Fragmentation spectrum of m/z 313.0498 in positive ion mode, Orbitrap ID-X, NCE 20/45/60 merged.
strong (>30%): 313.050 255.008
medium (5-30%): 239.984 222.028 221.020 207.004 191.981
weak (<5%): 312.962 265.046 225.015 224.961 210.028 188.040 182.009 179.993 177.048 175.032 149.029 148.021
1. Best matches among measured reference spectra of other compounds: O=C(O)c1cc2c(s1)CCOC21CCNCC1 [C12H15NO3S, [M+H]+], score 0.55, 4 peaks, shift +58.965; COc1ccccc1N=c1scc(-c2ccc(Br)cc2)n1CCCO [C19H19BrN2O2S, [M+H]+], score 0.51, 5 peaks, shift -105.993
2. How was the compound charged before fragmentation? [M+H]+
3. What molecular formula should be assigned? C13H16N2OS3
4. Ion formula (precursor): C13H17N2OS3+
5. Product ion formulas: 255.008 C10H11N2S3+; 239.984 C9H8N2S3+; 224.961 C8H5N2S3+; 222.028 C10H10N2S2+; 221.020 C10H9N2S2+; 207.004 C9H7N2S2+; 191.981 C8H4N2S2+
6. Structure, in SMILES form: CSc1nc(SC)c2c3c(sc2n1)COC(C)(C)C3
